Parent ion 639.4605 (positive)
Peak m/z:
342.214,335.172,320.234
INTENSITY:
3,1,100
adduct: [2M+H]+
neutral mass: 319.2260
formula: C18H29N3O2
instrument: Bruker timsTOF Pro 2
collision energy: 20 eV
ccs: 250.7
